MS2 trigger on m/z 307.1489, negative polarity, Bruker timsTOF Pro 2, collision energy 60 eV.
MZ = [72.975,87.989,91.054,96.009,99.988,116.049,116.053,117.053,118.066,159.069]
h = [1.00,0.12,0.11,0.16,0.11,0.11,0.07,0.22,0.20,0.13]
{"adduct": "[M-H]-", "candidate_formulas": "C16H24N2O2S (+1.1 ppm), C13H22F2N2O4 (+4.6 ppm), C8H21ClN10O (-8.6 ppm); 28 CHNOPSFCl formulas within 10 ppm", "formula": "C16H24N2O2S", "groups": "amide; thioether; benzene ring", "smiles": "CC(C)(C)C(Cc1ccccc1)NC(=O)CSCC(N)=O"}
